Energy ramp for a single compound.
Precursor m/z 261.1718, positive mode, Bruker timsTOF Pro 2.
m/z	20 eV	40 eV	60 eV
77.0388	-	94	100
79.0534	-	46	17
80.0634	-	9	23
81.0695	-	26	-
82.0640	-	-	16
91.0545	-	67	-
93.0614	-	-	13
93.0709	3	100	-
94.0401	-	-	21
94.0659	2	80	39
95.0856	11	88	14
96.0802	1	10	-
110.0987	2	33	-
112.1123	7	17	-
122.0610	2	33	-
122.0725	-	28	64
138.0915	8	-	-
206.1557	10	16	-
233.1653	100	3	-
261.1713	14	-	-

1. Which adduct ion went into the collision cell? [M+H]+
2. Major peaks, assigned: 122.0725 C6H8N3+, 122.0610 C7H8NO+, 112.1123 C7H14N+, 95.0856 C7H11+, 94.0659 C6H8N+, 94.0401 C4H4N3+, 93.0709 C7H9+, 91.0545 C7H7+
3. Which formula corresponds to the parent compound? C14H20N4O
4. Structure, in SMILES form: O=C(C1CCc2[nH]nnc2C1)N1CC(C2CCC2)C1
